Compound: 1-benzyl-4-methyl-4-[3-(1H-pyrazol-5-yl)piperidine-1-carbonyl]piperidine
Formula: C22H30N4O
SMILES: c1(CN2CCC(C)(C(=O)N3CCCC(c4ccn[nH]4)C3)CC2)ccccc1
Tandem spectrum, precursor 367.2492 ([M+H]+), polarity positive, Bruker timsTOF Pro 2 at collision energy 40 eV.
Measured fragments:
strong (>30%): 91.0547 188.1438 216.1387 242.1655 260.1762
medium (5-30%): 96.0812 98.0969 126.0922 152.1188 173.1081 367.2492
weak (<5%): 135.0926 150.1036
Collision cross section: 186.1
